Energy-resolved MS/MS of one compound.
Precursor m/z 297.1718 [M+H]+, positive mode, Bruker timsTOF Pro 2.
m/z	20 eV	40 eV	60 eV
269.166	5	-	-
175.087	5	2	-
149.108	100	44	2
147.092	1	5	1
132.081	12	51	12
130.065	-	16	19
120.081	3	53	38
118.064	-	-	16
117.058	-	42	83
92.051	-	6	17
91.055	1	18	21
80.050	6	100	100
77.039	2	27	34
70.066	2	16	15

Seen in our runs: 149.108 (C9H13N2+) tops the low-energy scan, 80.050 (C5H6N+) tops the high-energy scan.
1. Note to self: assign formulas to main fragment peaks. 149.108 C9H13N2+, 132.081 C9H10N+, 130.065 C9H8N+, 120.081 C8H10N+, 117.058 C8H7N+, 92.051 C6H6N+, 91.055 C7H7+, 80.050 C5H6N+
2. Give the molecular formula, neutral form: C17H20N4O
3. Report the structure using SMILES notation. C#CCCC1(CCC(=O)N2CCCC2c2ccccn2)N=N1
4. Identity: 3-[3-(but-3-yn-1-yl)-3H-diazirin-3-yl]-1-[2-(pyridin-2-yl)pyrrolidin-1-yl]propan-1-one
